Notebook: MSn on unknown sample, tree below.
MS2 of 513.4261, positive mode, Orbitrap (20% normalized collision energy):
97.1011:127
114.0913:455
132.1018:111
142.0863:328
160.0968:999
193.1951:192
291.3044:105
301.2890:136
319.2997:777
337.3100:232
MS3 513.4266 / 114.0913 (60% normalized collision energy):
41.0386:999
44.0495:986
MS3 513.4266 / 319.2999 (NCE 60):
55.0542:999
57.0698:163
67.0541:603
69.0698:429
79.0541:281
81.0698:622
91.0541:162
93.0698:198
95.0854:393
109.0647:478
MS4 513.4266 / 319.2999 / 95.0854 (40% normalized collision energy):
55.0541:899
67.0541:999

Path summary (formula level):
C29H57N2O5+, minus C23H45NO4 gives C6H12NO+
C29H57N2O5+, minus C7H18N2O4 gives C22H39O+, minus C15H28O gives C7H11+
1. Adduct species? [M+NH4]+
2. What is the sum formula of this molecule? C29H53NO5
3. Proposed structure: CCCCCCCCCCCC(CC1OC(=O)C1CCCCCC)OC(=O)C(CC(C)C)NC=O
4. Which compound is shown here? orlistat
